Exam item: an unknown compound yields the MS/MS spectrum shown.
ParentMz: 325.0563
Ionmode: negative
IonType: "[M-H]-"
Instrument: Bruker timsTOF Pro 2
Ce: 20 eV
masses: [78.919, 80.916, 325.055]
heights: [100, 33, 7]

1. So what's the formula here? C14H19BrN2O2
2. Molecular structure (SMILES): c1ccc(Br)c(CC(CC)C(=O)NCCC(N)=O)c1
